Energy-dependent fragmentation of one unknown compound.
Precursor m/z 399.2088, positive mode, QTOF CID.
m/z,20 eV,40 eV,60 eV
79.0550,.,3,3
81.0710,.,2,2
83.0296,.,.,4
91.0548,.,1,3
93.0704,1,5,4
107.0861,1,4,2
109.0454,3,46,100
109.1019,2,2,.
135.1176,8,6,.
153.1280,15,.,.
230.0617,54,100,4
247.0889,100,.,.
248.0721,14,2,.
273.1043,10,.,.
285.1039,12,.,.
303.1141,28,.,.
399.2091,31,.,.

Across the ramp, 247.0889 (C13H12FN2O2+) is the base peak at the low end and 109.0454 (C7H6F+) at the high end.
Adduct: [M+H]+
Fragments: 303.1141 C16H16FN2O3+; 285.1039 C16H14FN2O2+; 273.1043 C15H14FN2O2+; 247.0889 C13H12FN2O2+; 230.0617 C13H9FNO2+; 153.1280 C10H17O+; 109.0454 C7H6F+
Formula: C23H27FN2O3
Smiles: O=C(NC1CCOC2(CCCCC2)C1)c1cccnc1OCc1ccccc1F
